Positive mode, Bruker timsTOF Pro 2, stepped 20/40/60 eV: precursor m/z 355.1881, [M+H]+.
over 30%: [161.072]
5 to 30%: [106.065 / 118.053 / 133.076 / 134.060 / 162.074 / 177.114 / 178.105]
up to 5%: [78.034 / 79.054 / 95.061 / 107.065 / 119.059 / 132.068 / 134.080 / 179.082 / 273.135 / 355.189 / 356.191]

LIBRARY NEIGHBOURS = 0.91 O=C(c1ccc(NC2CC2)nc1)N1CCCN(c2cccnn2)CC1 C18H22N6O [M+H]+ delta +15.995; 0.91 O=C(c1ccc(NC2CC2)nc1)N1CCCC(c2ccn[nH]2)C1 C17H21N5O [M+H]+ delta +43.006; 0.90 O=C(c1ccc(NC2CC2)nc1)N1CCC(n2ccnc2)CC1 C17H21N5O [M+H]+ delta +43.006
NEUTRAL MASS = 354.1804
CANDIDATE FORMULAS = C18H22N6O2 (+1.1 ppm), C10H26N8O4S (+3.0 ppm), C18H24F6 (+7.4 ppm), C19H27FO5 (-9.7 ppm); 52 CHNOPSFCl formulas within 10 ppm
FORMULA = C18H22N6O2
SMILES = Cn1cc(C2NC(=O)CCC2NC(=O)c2ccc(NC3CC3)nc2)cn1
NAME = 6-(cyclopropylamino)-N-[(3S)-2-(1-methyl-1H-pyrazol-4-yl)-6-oxopiperidin-3-yl]pyridine-3-carboxamide
